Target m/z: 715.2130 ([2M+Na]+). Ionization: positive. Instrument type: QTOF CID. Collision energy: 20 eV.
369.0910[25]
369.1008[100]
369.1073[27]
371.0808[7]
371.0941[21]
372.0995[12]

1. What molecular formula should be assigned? C16H16ClFN6
2. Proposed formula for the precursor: C32H32Cl2F2N12Na+
